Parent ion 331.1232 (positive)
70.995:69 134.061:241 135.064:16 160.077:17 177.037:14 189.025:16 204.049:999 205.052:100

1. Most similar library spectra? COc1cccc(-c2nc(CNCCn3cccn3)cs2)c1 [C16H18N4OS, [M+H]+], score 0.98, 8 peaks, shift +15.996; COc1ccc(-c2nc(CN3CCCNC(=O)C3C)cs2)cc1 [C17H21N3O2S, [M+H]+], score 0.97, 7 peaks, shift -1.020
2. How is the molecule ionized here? [M+H]+
3. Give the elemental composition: C16H18N4O2S
4. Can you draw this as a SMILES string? COc1cccc(-c2nc(CN(C)Cc3noc(C)n3)cs2)c1
5. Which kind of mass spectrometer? Bruker timsTOF Pro 2
6. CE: 40 eV
7. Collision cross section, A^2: 175.5
